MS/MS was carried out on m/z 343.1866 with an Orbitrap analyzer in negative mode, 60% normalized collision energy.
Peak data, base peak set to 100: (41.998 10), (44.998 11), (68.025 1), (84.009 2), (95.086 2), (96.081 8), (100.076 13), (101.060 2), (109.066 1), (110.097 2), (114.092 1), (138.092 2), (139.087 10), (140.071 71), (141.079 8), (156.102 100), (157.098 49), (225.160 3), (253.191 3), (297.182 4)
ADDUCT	[M+HCOO]-
NEUTRAL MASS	298.1893
PRECURSOR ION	C16H27N2O6-
FRAGMENTS	157.098 C7H13N2O2-; 156.102 C8H14NO2-; 140.071 C7H10NO2-
DIAGNOSTIC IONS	41.998 = cyanate
FORMULA	C15H26N2O4
RDBE	4
GROUPS	carboxylic acid; amide; piperidine
SMILES	CC(C)(C)C(=O)NCC(=O)N1CCC(CCC(=O)O)CC1
